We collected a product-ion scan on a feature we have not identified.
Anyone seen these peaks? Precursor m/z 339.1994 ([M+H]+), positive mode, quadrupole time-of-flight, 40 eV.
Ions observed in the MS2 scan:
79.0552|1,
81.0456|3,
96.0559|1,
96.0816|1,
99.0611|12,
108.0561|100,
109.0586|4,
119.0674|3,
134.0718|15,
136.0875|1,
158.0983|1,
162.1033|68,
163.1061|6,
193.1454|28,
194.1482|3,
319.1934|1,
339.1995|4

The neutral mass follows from [M+H]+ as 339.1994 - 1.0073 = 338.1921 Da.
Entry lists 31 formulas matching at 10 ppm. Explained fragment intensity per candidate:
C17H24F2N4O +0.9 ppm, 100%
C15H29F2N2O2P -4.0 ppm, 100%
C16H29ClF2N2O -4.5 ppm, 100%
Tie-break: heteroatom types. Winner C17H24F2N4O (+0.9 ppm, RDBE 7); runner-up C15H29F2N2O2P needs more element kinds.
Major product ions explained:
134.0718 C7H8N3+, loss of C10H17F2NO
108.0561 C5H6N3+, loss of C12H19F2NO
99.0611 C6H8F+, loss of C11H17FN4O
Correct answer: CN(C(=O)C1CCCC(F)(F)C1)C1CCN(c2cccnn2)CC1 with formula C17H24F2N4O
Chiral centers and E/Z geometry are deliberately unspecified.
